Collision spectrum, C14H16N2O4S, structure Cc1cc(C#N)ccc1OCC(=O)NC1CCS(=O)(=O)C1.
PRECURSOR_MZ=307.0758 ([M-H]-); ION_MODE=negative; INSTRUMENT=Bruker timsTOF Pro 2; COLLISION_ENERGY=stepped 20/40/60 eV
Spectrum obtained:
W below 5%	131.062
M 5-30%	131.038; 189.067; 307.076
S above 30% of base peak	132.046
Collision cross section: 172.6
